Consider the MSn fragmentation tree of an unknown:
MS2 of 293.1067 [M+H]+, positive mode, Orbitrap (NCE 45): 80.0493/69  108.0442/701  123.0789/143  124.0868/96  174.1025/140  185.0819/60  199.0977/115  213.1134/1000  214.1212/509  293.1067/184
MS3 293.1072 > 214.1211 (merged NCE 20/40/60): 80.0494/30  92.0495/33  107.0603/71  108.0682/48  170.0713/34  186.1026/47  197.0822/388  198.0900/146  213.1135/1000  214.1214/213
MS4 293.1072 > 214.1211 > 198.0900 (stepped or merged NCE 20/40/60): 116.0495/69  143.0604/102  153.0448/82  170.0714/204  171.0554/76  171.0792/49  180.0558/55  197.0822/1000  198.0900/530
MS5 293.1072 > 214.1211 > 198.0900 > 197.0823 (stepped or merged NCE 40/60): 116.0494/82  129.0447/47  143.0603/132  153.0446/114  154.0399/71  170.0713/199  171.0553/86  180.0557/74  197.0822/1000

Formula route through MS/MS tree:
C13H17N4O2S+ -(CH3O2S)-> C12H14N4+ -(CH4)-> C11H10N4+ -(H)-> C11H9N4+
Elemental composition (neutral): C13H16N4O2S
Proposed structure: CCc1cc(NCc2ccc(S(C)(=O)=O)nc2)ncn1
